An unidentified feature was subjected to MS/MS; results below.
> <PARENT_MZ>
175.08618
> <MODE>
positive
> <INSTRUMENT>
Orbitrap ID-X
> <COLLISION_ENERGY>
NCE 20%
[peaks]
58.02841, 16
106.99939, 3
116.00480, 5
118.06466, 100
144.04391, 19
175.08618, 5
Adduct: [M+H]+
Formula: C10H10N2O
Smiles: c12ccccc1[nH]c(C(=O)NC)c2
Name: N-methyl-1H-indole-2-carboxamide
Reported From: Neosartorya pseudofischeri, Aspergillus fischeri
